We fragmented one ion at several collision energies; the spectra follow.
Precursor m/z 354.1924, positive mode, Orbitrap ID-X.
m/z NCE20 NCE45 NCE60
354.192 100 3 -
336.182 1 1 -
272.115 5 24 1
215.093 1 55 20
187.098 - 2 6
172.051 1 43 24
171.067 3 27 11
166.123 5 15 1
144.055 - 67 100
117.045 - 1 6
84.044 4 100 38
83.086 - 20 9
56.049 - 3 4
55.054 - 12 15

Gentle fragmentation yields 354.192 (C19H24N5O2+) as the main ion, while stronger fragmentation makes 144.055 (C8H6N3+) the main ion.
{"adduct": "[M+H]+", "fragments": "272.115 C13H14N5O2+, 215.093 C11H11N4O+, 172.051 C9H6N3O+, 171.067 C9H7N4+, 166.123 C10H16NO+, 144.055 C8H6N3+, 84.044 C4H6NO+, 83.086 C6H11+", "formula": "C19H23N5O2", "smiles": "O=C(NC1CCN(C2CCCCC2)C1=O)c1ccnc(-c2ncc[nH]2)c1"}
